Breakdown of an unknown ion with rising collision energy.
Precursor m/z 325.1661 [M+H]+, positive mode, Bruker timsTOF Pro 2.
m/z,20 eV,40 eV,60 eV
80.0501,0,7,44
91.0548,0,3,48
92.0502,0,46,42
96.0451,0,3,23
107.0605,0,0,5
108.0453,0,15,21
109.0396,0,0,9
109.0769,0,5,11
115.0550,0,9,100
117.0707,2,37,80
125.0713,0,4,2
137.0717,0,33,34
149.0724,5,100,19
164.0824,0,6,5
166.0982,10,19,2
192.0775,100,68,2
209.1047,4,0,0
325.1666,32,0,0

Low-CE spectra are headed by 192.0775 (C9H10N3O2+); high-CE spectra are headed by 115.0550 (C9H7+).
formula	C18H20N4O2
smiles	Cn1cnc2c(c1=O)CCN(C(=O)NC1Cc3ccccc3C1)C2
